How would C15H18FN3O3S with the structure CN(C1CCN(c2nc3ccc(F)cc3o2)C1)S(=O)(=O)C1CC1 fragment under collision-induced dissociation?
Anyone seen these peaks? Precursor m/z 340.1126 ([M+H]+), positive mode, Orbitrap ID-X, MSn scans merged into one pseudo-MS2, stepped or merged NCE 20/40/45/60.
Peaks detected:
m/z (Th)	INTENSITY
53.038	4
68.049	6
70.065	28
83.029	7
137.027	5
138.035	5
165.046	15
166.054	14
189.046	9
204.069	8
205.077	40
340.112	100
